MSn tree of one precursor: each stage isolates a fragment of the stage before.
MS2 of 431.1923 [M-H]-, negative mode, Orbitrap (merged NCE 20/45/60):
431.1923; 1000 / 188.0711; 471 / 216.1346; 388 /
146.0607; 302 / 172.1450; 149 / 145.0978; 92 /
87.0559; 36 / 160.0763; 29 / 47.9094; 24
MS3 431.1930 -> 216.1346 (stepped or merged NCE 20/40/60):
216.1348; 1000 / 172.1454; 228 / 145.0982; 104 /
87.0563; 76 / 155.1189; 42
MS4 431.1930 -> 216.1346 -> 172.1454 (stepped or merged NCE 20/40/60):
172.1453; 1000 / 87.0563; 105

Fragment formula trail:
C21H27N4O6- -(C12H9NO3)-> C9H18N3O3- -(CO2)-> C8H18N3O-
Formula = C21H28N4O6
Smiles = c1(N)ccc2c(C)c(CC(=O)NCCCCC(NC(=O)C(C)N)C(=O)O)c(=O)oc2c1
Name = D-Ala-Lys-AMCA
